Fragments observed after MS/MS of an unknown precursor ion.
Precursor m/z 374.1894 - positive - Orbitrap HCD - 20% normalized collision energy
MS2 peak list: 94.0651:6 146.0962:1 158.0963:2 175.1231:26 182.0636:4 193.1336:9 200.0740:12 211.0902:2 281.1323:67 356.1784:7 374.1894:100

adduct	[M+H]+
neutral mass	373.1824
precursor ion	C20H28N3O2S+
fragments	356.1784 C20H26N3OS+; 281.1323 C14H21N2O2S+; 193.1336 C11H17N2O+; 175.1231 C11H15N2+; 94.0651 C6H8N+
neutral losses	H2O (water) to 356.1784
formula	C20H27N3O2S
rdbe	9
groups	amide, alcohol, pyridine, piperidine, thiazole
smiles	Cc1sc(CC(=O)N2CCC(O)(Cc3ccncc3)CC2)nc1C(C)C
